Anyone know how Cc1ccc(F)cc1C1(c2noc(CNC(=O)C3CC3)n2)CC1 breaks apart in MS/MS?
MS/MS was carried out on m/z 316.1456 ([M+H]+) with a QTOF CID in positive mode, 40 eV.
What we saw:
[
> [69.035, 0.21]
> [109.046, 0.68]
> [134.051, 0.22]
> [147.061, 0.62]
> [148.058, 0.21]
> [149.070, 0.80]
> [162.072, 0.27]
> [164.086, 0.61]
> [174.072, 0.58]
> [176.076, 0.84]
> [191.099, 1.00]
]
CCS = 169.9
